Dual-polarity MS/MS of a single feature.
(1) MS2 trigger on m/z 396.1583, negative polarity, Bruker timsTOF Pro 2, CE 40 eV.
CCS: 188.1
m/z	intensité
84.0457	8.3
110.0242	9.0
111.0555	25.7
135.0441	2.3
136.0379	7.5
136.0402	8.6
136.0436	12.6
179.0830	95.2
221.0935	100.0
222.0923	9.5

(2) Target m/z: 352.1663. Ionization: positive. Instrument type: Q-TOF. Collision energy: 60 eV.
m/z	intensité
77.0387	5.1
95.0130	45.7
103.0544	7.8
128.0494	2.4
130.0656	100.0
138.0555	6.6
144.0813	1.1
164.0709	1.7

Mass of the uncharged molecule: 351.1601 from 396.1583 as [M+HCOO]-, 351.1590 from 352.1663 as [M+H]+.
Which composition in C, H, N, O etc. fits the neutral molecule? C20H21N3O3. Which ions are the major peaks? from the [M+HCOO]- precursor, 222.0923 C15H12NO-, 221.0935 C11H13N2O3-, 179.0830 C9H11N2O2-, 111.0555 C5H7N2O-, 110.0242 C5H4NO2-. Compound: 1-[4-(furan-2-carbonyl)piperazin-1-yl]-3-(1H-indol-3-yl)propan-1-one. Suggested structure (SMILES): O=C(CCc1c[nH]c2ccccc12)N1CCN(C(=O)c2ccco2)CC1.
